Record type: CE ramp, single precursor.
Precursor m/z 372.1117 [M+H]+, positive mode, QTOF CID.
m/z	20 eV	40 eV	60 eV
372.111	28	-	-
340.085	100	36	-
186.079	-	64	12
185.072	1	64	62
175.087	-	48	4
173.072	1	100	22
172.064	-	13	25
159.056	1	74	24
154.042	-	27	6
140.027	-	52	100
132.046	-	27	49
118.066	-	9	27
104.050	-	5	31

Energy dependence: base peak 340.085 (C18H15ClN3O2+) at low CE -> 140.027 (C7H7ClN+) at high CE.
{"fragments": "340.085 C18H15ClN3O2+; 185.072 C11H9N2O+; 175.087 C10H11N2O+; 173.072 C10H9N2O+; 159.056 C9H7N2O+; 154.042 C8H9ClN+; 140.027 C7H7ClN+; 132.046 C8H6NO+", "formula": "C19H18ClN3O3", "smiles": "COCc1nc2cc(NC3CCN(c4ccc(Cl)cc4)C3=O)ccc2o1"}
